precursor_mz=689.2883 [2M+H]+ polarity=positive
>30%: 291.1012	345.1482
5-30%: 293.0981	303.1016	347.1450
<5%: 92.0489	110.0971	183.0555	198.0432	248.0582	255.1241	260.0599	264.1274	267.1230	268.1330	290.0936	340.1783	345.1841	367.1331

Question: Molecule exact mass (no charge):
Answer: 344.1404
Question: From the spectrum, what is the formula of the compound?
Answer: C18H21ClN4O
Question: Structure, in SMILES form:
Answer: O=c1c(Cl)c(N2CCN(CC3CC3)CC2)cnn1-c1ccccc1
Question: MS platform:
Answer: Bruker timsTOF Pro 2
Question: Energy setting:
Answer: 60 eV
Question: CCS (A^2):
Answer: 265.5
